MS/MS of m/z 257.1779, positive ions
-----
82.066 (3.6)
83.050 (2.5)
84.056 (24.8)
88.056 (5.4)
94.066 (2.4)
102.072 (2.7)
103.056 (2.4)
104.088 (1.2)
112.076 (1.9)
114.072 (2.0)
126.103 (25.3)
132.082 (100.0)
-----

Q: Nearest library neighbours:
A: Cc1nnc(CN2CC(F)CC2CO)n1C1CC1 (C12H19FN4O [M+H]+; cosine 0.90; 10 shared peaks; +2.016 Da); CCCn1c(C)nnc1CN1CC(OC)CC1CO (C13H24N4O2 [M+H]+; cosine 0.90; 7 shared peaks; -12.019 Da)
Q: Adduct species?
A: [M+H]+
Q: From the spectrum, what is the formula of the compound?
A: C12H21FN4O
Q: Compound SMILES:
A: CCCn1c(C)nnc1CN1CC(F)CC1CO
Q: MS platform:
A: Bruker timsTOF Pro 2
Q: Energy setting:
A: 40 eV
Q: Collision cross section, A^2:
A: 157.9
